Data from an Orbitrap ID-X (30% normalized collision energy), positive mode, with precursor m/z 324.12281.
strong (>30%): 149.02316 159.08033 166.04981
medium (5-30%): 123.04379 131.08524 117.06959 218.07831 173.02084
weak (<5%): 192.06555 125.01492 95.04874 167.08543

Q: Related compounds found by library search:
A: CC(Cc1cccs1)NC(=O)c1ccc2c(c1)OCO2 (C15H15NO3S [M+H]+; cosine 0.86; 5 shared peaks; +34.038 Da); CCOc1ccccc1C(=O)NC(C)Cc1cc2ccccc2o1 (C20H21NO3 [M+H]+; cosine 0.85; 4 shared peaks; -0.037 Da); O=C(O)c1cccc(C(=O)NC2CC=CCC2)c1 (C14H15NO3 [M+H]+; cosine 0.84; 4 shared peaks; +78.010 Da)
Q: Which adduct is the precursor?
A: [M+H]+
Q: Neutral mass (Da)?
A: 323.1158
Q: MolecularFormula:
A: C19H17NO4
Q: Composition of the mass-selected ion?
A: C19H18NO4+
Q: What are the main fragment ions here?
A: 166.04981 C8H8NO3+, 159.08033 C11H11O+, 149.02316 C8H5O3+, 131.08524 C10H11+, 123.04379 C7H7O2+, 117.06959 C9H9+
Q: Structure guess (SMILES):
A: CC(Cc1cc2ccccc2o1)NC(=O)c1ccc2c(c1)OCO2
